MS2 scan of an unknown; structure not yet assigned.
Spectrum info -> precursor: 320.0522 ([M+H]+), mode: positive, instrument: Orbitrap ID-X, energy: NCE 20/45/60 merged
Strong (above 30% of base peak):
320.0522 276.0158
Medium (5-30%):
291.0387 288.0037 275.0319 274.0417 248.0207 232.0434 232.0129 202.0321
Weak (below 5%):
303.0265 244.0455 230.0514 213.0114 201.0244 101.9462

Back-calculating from [M+H]+, 320.0522 - 1.0073 yields a neutral mass of 319.0449 Da.
Mass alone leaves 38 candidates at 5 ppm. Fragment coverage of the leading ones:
C14H13N3O2S2 0.0 ppm, 92%
C8H12F3N3O5S -0.2 ppm, 89%
C7H10F4N5O3P -2.6 ppm, 81%
C8H10ClF4N5O2 -3.1 ppm, 81%
C11H14FN3O3S2 -3.6 ppm, 81%
Formula C14H13N3O2S2 matches the most product ion signal (0.0 ppm, 10 rings plus double bonds).
Here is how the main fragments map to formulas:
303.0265 C14H11N2O2S2+, loss of ammonia (H3N)
288.0037 C13H8N2O2S2+, loss of CH6N
275.0319 C13H11N2OS2+, loss of CH3NO
230.0514 C12H10N2OS+, loss of C2H4NOS
Substructure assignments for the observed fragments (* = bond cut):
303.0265 *n1c(SC)nc2cc(-c3cccc(OC)c3)sc2c1=O
275.0319 *c1cccc(-c2cc3nc(SC)n(*)c(=O)c3s2)c1
So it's COc1cccc(-c2cc3nc(SC)n(N)c(=O)c3s2)c1, which fits C14H13N3O2S2.
Exact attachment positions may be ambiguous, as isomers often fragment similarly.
